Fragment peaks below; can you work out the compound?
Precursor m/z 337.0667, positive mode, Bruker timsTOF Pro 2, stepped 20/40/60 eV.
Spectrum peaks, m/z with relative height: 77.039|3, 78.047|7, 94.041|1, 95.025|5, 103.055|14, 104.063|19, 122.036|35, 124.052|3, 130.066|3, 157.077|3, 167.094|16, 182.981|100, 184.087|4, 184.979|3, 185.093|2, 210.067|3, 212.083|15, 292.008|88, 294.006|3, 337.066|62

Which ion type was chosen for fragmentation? [M+H]+. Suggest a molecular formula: C14H17BrN4O. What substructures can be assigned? amide; aniline nitrogen; benzene ring; pyrazole; aryl bromide. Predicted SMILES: Cc1cccc(CNc2[nH]ncc2C(=O)N(C)C)c1Br.
